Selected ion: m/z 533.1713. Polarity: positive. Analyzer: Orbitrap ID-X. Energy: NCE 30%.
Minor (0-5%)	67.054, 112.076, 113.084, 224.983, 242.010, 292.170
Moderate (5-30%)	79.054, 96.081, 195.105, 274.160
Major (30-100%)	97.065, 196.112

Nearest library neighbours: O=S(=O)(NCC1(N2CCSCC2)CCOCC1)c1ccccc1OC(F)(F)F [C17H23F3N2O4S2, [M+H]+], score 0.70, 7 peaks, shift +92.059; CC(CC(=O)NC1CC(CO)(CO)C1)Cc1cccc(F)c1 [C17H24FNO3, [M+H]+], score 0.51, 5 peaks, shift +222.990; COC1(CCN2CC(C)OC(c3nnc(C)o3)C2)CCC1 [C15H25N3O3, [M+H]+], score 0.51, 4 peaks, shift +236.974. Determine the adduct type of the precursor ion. [M+H]+. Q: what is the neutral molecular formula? C27H27F3N2O4S. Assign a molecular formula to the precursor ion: C27H28F3N2O4S+. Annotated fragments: 196.112 C14H14N+; 97.065 C6H9O+; 96.081 C6H10N+. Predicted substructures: alcohol, aniline nitrogen, sulfonamide, benzene ring, trifluoromethyl. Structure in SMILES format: O=S(=O)(NC1CCCC(N2c3ccccc3CCc3ccccc32)C1O)c1ccc(OC(F)(F)F)cc1. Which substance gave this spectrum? SMAP-2.
